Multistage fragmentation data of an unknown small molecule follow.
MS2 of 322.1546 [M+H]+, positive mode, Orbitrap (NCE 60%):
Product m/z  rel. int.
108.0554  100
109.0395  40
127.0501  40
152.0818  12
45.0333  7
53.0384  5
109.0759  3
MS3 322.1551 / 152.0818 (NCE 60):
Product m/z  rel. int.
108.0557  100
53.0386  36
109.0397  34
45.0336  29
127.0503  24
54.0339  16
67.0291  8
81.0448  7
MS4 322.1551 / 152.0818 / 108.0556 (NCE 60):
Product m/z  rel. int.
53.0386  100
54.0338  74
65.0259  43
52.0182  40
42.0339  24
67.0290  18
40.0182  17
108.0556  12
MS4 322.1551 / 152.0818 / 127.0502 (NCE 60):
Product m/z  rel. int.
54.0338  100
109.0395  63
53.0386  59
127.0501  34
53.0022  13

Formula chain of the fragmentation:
C19H20N3O2+, minus C12H10O gives C7H10N3O+, minus C2H4O gives C5H6N3+
Question: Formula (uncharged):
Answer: C19H19N3O2
Question: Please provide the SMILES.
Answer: Cc1cc(C(=O)NCCOc2ccccc2-c2ccccc2)n[nH]1
